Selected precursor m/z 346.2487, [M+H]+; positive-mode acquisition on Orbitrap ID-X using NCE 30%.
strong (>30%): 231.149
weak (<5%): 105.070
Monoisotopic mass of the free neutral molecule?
345.2416
Formula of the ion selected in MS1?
C20H32N3O2+
What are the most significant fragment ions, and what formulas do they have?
231.149 C14H19N2O+; 105.070 C8H9+
What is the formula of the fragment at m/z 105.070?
C8H9+
The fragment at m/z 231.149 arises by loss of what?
C6H13NO
Top-ranked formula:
C20H31N3O2
Q: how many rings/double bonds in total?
7
Detected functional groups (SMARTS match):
tertiary amine; urea; benzene ring; pyrrolidine
Which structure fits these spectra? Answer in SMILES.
CN(C(=O)NCC1CCN(CCc2ccccc2)C1)C1CCOCC1
